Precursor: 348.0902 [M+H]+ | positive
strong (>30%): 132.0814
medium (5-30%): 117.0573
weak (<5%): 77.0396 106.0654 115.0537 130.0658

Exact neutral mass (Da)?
347.0827
Formula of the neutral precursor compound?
C17H17NO5S
Formula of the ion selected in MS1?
C17H18NO5S+
Major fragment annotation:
132.0814 C9H10N+, 117.0573 C8H7N+, 115.0537 C9H7+
Which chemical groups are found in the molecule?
carboxylic acid, aniline nitrogen, sulfonamide, benzene ring
Assigned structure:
O=C(O)COc1ccc(S(=O)(=O)Nc2ccc3c(c2)CCC3)cc1
Which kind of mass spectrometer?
Bruker timsTOF Pro 2
CE:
60 eV
CCS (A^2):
175.2
